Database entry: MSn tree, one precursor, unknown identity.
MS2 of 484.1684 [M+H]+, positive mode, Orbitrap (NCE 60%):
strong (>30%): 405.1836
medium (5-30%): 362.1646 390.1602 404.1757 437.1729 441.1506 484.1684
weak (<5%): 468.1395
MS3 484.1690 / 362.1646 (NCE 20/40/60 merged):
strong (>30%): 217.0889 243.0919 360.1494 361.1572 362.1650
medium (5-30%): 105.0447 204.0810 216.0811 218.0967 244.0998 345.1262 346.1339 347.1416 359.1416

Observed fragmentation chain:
C28H26N3O3S+, minus C3H6O3S gives C25H20N3+
Elemental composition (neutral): C28H25N3O3S
What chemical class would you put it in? Azoles / Imidazoles
Canonical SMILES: COc1ccc2cc(-c3c(-c4ccncc4)nc(-c4ccc(S(C)(=O)=O)cc4C)n3C)ccc2c1
